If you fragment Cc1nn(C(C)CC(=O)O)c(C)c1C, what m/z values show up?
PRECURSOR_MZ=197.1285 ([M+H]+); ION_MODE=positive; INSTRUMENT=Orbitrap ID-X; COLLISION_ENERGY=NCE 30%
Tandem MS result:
43.0179 3
55.0541 3
69.0334 18
87.0440 3
97.0758 4
111.0916 100
137.1074 18
151.1229 26
179.1180 13
197.1285 14
